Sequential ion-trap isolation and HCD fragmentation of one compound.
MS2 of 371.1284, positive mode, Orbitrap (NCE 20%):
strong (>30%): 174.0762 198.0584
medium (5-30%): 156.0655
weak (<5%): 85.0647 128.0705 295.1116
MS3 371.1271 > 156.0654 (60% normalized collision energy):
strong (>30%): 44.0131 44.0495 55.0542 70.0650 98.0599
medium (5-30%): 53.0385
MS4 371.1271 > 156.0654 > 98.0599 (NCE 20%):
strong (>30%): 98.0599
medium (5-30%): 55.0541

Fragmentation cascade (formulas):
C16H23N2O6S+ -(C9H13NO3S)-> C7H10NO3+ -(C2H2O2)-> C5H8NO+
- Anyone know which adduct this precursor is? [M+H]+
- Formula: C16H22N2O6S
- Propose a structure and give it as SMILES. CC(NC(=O)C1(C(=O)O)CCOCC1)c1cccc(NS(C)(=O)=O)c1
